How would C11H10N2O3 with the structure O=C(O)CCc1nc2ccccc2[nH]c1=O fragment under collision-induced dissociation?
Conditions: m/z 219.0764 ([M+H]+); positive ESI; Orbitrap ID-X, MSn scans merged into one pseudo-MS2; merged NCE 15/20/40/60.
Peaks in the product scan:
LARGE, >30%: 173.0709 [C10H9N2O+]; 201.0658 [C11H9N2O2+]; 155.0601 [C10H7N2+]; 145.0758 [C9H9N2+]. MEDIUM, 5-30%: 92.0494; 130.0399; 75.0228; 65.0385; 120.0443; 90.0337; 102.0337; 219.0764 [C11H11N2O3+]; 129.0446 [C8H5N2+]; 51.0229. SMALL, <5%: 131.0602 [C8H7N2+]; 76.0180.
